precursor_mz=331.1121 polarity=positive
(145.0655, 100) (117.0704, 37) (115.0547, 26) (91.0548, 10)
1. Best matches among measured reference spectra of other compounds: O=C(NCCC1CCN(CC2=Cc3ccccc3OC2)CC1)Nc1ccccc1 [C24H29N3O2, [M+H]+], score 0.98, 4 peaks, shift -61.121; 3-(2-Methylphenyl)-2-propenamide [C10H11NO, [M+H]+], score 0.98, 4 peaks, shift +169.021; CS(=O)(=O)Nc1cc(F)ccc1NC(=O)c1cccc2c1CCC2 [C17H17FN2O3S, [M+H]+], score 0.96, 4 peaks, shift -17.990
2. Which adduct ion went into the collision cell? [M+H]+
3. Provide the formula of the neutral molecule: C17H18N2O3S
4. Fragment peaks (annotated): 145.0655 C10H9O+; 117.0704 C9H9+; 115.0547 C9H7+; 91.0548 C7H7+
5. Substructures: amide; aniline nitrogen; sulfonamide; benzene ring
6. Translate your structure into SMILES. C1CCc2cccc(C(=O)Nc3ccccc3NS(C)(=O)=O)c21
7. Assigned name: N-(2-methanesulfonamidophenyl)-2,3-dihydro-1H-indene-4-carboxamide
8. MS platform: Bruker timsTOF Pro 2
9. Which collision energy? stepped 20/40/60 eV
10. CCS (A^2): 174.3
